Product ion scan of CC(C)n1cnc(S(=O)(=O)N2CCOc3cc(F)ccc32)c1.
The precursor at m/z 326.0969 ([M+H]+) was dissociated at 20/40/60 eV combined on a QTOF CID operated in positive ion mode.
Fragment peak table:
m/z	intensity	assignment
83.0303	0.02	C5H4F+
111.0249	0.03	C6H4FO+
124.0567	0.04	C7H7FN+
138.0358	0.34	C7H5FNO+
152.0513	0.11	C8H7FNO+
153.0595	1.00
157.0437	0.04
326.0975	0.11	C14H17FN3O3S+
